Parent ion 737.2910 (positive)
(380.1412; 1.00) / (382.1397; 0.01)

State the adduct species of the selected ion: [2M+Na]+. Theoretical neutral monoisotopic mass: 357.1511. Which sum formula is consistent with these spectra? C19H23N3O2S. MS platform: Bruker timsTOF Pro 2. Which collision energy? 20/40/60 eV combined. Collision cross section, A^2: 262.8.
